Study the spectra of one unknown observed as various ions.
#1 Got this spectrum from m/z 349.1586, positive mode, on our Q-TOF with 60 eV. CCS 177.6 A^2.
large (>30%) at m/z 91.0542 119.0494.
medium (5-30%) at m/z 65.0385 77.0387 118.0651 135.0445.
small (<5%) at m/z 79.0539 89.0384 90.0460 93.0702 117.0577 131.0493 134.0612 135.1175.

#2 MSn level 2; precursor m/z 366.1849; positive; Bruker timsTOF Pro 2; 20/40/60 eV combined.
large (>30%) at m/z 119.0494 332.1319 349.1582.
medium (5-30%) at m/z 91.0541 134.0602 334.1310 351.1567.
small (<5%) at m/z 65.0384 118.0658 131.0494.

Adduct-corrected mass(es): 348.1513 from 349.1586 as [M+H]+; 348.1511 from 366.1849 as [M+NH4]+.
Q: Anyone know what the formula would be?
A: C18H24N2O3S
Q: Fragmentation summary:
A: from the [M+H]+ precursor, 119.0494 C8H7O+, 118.0651 C8H8N+, 91.0542 C7H7+, 89.0384 C7H5+, 77.0387 C6H5+
Q: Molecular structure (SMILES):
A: CC1(C)C2CCC13CS(=O)(=O)N(Cc1cccc(C(N)=O)c1)C3C2
